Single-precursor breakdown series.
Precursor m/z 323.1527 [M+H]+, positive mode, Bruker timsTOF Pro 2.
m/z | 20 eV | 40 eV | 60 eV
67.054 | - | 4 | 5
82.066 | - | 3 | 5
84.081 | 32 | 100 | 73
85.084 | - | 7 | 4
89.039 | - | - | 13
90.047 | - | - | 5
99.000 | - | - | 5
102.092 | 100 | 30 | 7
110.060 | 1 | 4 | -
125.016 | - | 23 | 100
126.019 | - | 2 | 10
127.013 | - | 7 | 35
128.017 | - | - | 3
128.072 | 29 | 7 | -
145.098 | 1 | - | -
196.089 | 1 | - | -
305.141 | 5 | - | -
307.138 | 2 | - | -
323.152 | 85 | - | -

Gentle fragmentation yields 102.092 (C5H12NO+) as the main ion, while stronger fragmentation makes 125.016 (C7H6Cl+) the main ion.
For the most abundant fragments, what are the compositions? 128.072 C6H10NO2+; 125.016 C7H6Cl+; 102.092 C5H12NO+; 89.039 C7H5+; 84.081 C5H10N+
Neutral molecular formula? C17H23ClN2O2
What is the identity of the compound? N-[3-(3-chlorophenyl)cyclopentyl]-4-hydroxypiperidine-1-carboxamide
Translate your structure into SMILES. O=C(NC1CCC(c2cccc(Cl)c2)C1)N1CCC(O)CC1
